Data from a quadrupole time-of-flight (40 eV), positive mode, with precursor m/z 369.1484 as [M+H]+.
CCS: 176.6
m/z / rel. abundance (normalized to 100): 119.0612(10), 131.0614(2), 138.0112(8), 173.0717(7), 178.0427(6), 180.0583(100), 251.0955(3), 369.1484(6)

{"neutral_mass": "368.1404", "fragments": "180.0583 C10H11ClN+; 178.0427 C10H9ClN+; 173.0717 C10H9N2O+; 138.0112 C7H5ClN+; 119.0612 C7H7N2+", "formula": "C20H21ClN4O", "smiles": "O=C(CCn1cnc2ccccc21)NC1CCN(c2cccc(Cl)c2)C1"}
